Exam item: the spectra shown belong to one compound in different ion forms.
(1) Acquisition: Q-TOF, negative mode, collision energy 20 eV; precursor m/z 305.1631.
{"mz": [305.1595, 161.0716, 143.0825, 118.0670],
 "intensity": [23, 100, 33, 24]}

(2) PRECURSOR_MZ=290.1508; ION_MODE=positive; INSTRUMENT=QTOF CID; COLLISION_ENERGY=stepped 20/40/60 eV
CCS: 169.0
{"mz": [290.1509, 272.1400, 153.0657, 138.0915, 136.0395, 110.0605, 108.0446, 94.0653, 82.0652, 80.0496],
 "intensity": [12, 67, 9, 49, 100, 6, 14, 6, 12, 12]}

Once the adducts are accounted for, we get 306.1704 from 305.1631 as [M-H]-, 306.1701 from 290.1508 as [M+H-NH3]+.
FORMULA	C15H22N4O3
FRAGMENTS	from the [M+H-NH3]+ precursor, 272.1400 C15H18N3O2+, 138.0915 C8H12NO+, 136.0395 C7H6NO2+, 108.0446 C6H6NO+, 82.0652 C5H8N+
SMILES	CC(NC(=O)NCC1CCCO1)c1ccc(NC(N)=O)cc1
